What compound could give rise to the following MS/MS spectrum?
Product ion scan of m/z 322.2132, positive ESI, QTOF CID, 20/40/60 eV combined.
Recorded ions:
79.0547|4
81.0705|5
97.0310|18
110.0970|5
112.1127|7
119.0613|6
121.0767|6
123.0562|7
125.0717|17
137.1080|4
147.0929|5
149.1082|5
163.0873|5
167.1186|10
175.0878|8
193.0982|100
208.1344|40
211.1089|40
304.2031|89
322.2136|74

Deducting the [M+H]+ adduct from the precursor gives 322.2132 - 1.0073 = 321.2059 Da.
With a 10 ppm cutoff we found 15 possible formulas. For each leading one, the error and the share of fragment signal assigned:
C10H27N9OS 0.0 ppm, 89%
C17H27N3O3 +2.1 ppm, 95%
C12H28ClN7O +4.8 ppm, 75%
C11H28N7O2P +5.3 ppm, 47%
The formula C17H27N3O3 best accounts for the observed fragments, at +2.1 ppm and RDBE 6.
Which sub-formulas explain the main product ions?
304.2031 C17H26N3O2+, loss of water (H2O)
208.1344 C12H18NO2+, loss of C5H10N2O
193.0982 C10H13N2O2+, loss of C7H15NO
167.1186 C9H15N2O+, loss of C8H13NO2
125.0717 C6H9N2O+, loss of C11H19NO2
The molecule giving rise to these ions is CCn1ccnc1C1OCCC1C(=O)N(C)CC1(O)CCCC1 (C17H27N3O3).
